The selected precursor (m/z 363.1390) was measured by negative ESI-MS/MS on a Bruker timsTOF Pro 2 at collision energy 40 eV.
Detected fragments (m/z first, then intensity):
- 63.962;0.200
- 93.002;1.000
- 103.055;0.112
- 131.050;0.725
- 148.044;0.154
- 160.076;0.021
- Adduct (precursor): [M-H]-
- Chemical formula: C18H24N2O4S
- Structure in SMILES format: CCS(=O)(=O)C1CCN(C(=O)NCc2oc3ccccc3c2C)CC1
